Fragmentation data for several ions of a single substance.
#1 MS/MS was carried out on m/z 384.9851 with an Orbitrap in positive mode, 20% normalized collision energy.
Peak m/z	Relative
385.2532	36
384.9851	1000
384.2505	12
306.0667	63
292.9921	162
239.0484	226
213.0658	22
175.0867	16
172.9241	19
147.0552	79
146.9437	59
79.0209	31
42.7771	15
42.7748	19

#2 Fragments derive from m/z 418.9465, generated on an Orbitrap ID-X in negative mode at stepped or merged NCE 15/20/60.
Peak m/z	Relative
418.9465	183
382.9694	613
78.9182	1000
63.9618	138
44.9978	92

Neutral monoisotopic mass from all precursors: 383.9778 from 384.9851 as [M+H]+; 383.9771 from 418.9465 as [M+Cl]-.
{"formula": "C14H13BrN2O4S", "fragments": "from the [M+H]+ precursor, 306.0667 C14H14N2O4S+, 292.9921 C12H10BrN2O2+, 239.0484 C10H11N2O3S+, 147.0552 C8H7N2O+, 146.9437 C4H4BrO+", "smiles": "O=C(Nc1cccc(N2CCCS2(=O)=O)c1)c1ccc(Br)o1"}
